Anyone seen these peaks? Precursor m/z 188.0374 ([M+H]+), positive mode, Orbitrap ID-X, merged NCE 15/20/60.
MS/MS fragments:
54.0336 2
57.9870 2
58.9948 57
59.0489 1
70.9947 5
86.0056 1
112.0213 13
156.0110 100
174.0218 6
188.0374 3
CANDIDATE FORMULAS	C7H9NO3S (-1.0 ppm), C5H3F2N5O (-2.4 ppm), C8H2FN5 (+3.7 ppm); 5 CHNOPSFCl formulas within 5 ppm
FORMULA	C7H9NO3S
RDBE	4
SMILES	COC(C)c1ncc(C(=O)O)s1
